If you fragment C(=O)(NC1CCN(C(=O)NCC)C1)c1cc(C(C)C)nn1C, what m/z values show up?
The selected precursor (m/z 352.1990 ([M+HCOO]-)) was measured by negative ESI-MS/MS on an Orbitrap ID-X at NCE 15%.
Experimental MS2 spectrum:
**≤ 5 %** 61.9879
**5–30 %** 44.9978
**> 30 %** 235.1560 / 306.1933
